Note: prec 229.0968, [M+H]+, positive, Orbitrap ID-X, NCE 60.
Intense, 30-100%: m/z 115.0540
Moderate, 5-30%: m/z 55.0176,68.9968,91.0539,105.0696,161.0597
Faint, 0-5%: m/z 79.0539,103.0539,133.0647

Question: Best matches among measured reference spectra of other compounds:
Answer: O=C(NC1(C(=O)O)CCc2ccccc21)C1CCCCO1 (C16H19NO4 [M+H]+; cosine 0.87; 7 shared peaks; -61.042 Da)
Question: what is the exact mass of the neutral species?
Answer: 228.0899
Question: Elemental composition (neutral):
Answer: C13H12N2O2
Question: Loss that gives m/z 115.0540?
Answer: C4H6N2O2
Question: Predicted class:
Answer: Cinnamic acids and derivatives / Cinnamic acids
Question: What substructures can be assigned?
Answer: carboxylic acid, benzene ring, imidazole
Question: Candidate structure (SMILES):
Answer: c1cc(Cn2ccnc2)ccc1C=CC(=O)O
Question: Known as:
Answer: ozagrel
